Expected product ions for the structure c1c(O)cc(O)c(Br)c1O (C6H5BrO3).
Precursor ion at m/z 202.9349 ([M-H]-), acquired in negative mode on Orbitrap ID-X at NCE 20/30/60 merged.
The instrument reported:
78.9182 (999), 202.9338 (654), 123.0080 (266), 95.0131 (89), 51.0234 (36), 79.0182 (24), 68.9976 (22)
